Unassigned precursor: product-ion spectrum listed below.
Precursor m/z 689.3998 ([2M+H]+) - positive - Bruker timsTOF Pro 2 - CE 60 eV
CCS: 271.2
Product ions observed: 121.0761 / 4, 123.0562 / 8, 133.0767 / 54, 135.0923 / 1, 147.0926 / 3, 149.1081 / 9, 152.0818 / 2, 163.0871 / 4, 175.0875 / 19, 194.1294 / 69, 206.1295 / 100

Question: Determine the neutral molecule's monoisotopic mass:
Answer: 344.1961
Question: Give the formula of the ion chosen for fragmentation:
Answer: C34H49N12O4+
Question: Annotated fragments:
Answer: 206.1295 C11H16N3O+; 194.1294 C10H16N3O+; 175.0875 C10H11N2O+; 163.0871 C9H11N2O+; 149.1081 C9H13N2+; 133.0767 C8H9N2+; 123.0562 C6H7N2O+; 121.0761 C7H9N2+
Question: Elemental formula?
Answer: C17H24N6O2
Question: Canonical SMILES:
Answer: Cc1[nH]nc(C(=O)NCC2CCC(=O)N(C)C2c2cnn(C)c2)c1C
